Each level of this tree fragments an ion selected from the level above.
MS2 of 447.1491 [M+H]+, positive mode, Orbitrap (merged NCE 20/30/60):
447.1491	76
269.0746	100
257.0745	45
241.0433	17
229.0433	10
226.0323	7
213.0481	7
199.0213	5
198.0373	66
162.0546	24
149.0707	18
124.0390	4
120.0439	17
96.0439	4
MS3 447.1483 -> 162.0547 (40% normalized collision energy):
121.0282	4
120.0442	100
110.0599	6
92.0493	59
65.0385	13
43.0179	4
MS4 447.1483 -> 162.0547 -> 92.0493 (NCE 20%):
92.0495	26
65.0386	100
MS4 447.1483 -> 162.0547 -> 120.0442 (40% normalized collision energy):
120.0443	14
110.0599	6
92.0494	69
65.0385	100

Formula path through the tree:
C24H23N4O3S+ -(C15H15N3OS)-> C9H8NO2+ -(C3H2O2)-> C6H6N+
C24H23N4O3S+ -(C15H15N3OS)-> C9H8NO2+ -(C2H2O)-> C7H6NO+
Deduce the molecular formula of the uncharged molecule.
C24H22N4O3S
Identity:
4-ACETAMIDO-N-[(6-ETHYL-5-OXO-5,6-DIHYDROPYRIDO[2,3-B][1,5]BENZOTHIAZEPIN-9-YL)METHYL]BENZAMIDE
Predicted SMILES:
CCN1C(=O)c2cccnc2Sc2cc(CNC(=O)c3ccc(NC(C)=O)cc3)ccc21
